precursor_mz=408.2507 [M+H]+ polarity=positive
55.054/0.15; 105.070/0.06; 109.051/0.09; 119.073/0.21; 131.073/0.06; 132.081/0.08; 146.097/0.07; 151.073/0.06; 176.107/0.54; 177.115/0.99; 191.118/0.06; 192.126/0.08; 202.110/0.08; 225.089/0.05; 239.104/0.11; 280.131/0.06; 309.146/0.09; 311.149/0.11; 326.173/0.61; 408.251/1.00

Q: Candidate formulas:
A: C22H29N7O (+0.2 ppm), C24H32F3NO (-0.4 ppm), C21H39ClFNOS (+2.3 ppm); 24 CHNOPSFCl formulas within 5 ppm
Q: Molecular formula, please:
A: C22H29N7O
Q: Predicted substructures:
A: aniline nitrogen, benzene ring, morpholine, imidazole, pyrimidine
Q: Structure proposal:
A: Cc1cc(N2CCOCC2)ccc1Nc1nc(NC2CCCCC2)c2[nH]cnc2n1
Q: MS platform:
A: Orbitrap ID-X
Q: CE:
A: NCE 20/60 merged
